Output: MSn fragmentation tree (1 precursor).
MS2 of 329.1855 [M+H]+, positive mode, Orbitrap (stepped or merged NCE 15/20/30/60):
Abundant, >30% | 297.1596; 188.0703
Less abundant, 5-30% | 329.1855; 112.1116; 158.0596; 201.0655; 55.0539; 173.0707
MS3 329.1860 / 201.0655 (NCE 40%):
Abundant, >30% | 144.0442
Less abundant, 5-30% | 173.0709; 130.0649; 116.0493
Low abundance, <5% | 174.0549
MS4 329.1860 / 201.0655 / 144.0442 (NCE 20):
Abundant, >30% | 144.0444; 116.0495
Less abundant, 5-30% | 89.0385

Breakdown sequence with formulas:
C19H25N2O3+, minus C8H16O gives C11H9N2O2+, minus C2H3NO gives C9H6NO+
{"formula": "C19H24N2O3", "smiles": "C1CC(C)N(C(=O)Cn2cc(C(=O)OC)c3ccccc32)C(C)C1"}
